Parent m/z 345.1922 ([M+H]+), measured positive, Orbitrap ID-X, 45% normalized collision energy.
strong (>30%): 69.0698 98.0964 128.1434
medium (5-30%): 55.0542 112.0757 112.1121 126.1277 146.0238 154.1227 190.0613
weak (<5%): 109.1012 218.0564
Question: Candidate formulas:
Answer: C18H24N4O3 (+0.2 ppm), C10H28N6O5S (+2.1 ppm), C14H28F3N2O2P (+2.5 ppm), C15H31ClF2N2S (-4.4 ppm), C16H29N2O4P (-4.6 ppm); 23 CHNOPSFCl formulas within 5 ppm
Question: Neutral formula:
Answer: C18H24N4O3
Question: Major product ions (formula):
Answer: 154.1227 C9H16NO+, 146.0238 C8H4NO2+, 128.1434 C8H18N+, 112.1121 C7H14N+, 112.0757 C6H10NO+, 98.0964 C6H12N+, 69.0698 C5H9+, 55.0542 C4H7+
Question: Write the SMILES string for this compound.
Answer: CC1(C)CN(C(=O)Nc2ccc(C3=NNC(=O)CO3)cc2)CCC1C
